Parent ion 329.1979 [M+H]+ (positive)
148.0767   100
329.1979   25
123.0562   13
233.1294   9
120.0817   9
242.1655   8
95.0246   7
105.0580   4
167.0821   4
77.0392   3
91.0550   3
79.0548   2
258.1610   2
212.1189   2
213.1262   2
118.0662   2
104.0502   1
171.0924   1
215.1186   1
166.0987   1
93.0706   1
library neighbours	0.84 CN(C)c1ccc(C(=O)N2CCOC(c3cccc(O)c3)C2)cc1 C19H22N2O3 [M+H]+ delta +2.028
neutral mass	328.1899
formula	C18H24N4O2
fragments	242.1655 C15H20N3+, 233.1294 C13H17N2O2+, 148.0767 C9H10NO+, 123.0562 C6H7N2O+, 120.0817 C8H10N+
smiles	CCn1cc(C2CN(C(=O)c3ccc(N(C)C)cc3)CCO2)cn1
instrument	Bruker timsTOF Pro 2
collision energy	stepped 20/40/60 eV
ccs	185.3
